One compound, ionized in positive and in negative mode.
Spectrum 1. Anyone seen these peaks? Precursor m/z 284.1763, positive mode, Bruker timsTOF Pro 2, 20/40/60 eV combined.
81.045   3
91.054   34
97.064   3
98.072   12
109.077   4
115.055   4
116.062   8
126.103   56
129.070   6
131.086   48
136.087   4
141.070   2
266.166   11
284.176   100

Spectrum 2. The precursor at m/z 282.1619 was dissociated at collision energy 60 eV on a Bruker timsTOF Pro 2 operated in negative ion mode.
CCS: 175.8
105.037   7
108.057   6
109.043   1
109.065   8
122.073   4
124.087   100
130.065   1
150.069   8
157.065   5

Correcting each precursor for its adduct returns 283.1690 from 284.1763 as [M+H]+, 283.1692 from 282.1619 as [M-H]-.
formula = C17H21N3O
fragments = from the [M-H]- precursor, 157.065 C11H9O-; 150.069 C7H8N3O-; 124.087 C6H10N3-; 122.073 C6H8N3-; 108.057 C5H6N3-
smiles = CCc1n[nH]c(NC(=O)C2CCc3ccccc3C2)c1C
